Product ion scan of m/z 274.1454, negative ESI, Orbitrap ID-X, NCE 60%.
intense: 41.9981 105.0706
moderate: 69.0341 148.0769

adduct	[M-H]-
neutral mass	275.1521
formula	C16H21NO3
precursor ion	C16H20NO3-
fragments	148.0769 C9H10NO-; 105.0706 C8H9-; 69.0341 C4H5O-; 41.9981 CNO-
diagnostic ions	41.9981 = cyanate
groups	carboxylic acid, amide, benzene ring, piperidine
smiles	Cc1cccc(C(=O)N2CCC(CC(=O)O)CC2)c1C
